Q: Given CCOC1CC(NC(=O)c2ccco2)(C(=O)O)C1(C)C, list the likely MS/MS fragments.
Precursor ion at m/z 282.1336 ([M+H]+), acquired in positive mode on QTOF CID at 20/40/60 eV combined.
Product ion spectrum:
│ Product m/z │ Height │ Annotation │
│ 95.013 │ 100 │ C5H3O2+ │
│ 236.129 │ 67 │ C13H18NO3+ │
│ 218.082 │ 15 │ C12H12NO3+ │
│ 190.087 │ 14 │ C11H12NO2+ │
│ 97.065 │ 13 │ C6H9O+ │
│ 125.097 │ 11 │ C8H13O+ │
│ 96.081 │ 5 │ C6H10N+ │
│ 164.035 │ 4 │ C8H6NO3+ │
│ 143.107 │ 4 │ C8H15O2+ │
│ 79.055 │ 3 │ C6H7+ │
│ 83.050 │ 3 │ C5H7O+ │
│ 112.040 │ 3 │ C5H6NO2+ │
Collision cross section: 160.9
